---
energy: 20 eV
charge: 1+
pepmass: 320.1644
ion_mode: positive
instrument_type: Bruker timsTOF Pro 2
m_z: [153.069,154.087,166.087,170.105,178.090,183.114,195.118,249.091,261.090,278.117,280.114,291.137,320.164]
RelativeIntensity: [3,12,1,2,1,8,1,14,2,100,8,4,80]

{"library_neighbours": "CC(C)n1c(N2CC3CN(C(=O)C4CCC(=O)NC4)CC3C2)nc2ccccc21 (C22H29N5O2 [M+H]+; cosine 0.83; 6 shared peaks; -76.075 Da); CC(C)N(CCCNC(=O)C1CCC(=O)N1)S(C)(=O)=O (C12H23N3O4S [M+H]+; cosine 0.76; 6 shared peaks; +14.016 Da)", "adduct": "[M+H]+", "neutral_mass": "319.1566", "formula": "C13H25N3O4S", "fragments": "291.137 C12H23N2O4S+; 278.117 C10H20N3O4S+; 249.091 C9H17N2O4S+; 183.114 C9H15N2O2+; 154.087 C8H12NO2+; 153.069 C4H13N2O2S+", "smiles": "CC(C)N(CCCNC(=O)C1CCC(=O)NC1)S(C)(=O)=O"}
